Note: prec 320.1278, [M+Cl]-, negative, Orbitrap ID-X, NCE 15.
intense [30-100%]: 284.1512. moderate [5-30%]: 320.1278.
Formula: C15H19N5O
Fragments: 284.1512 C15H18N5O-
Neutral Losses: ClH (hydrogen chloride) to 284.1512
Rdbe: 9
Name: 2-CYCLOHEXYL-N-[3-(1H-1,2,3,4-TETRAAZOL-1-YL)PHENYL]ACETAMIDE
Smiles: O=C(CC1CCCCC1)Nc1cccc(-n2cnnn2)c1
